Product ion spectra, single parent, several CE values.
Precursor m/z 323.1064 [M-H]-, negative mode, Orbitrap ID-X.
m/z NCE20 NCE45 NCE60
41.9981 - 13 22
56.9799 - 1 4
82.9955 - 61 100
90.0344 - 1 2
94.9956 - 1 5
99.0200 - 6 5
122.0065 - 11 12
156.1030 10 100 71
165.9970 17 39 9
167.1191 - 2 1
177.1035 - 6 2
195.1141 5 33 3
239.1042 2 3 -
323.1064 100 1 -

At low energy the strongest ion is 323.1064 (C15H19N2O4S-), but at high energy 82.9955 (C4H3S-) outgrows it.
fragments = 195.1141 C10H15N2O2-, 165.9970 C7H4NO2S-, 156.1030 C8H14NO2-, 122.0065 C6H4NS-, 82.9955 C4H3S-, 41.9981 CNO-
formula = C15H20N2O4S
smiles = c1(C(=O)NCC(=O)N2CCCC(CCC(=O)O)C2)cccs1
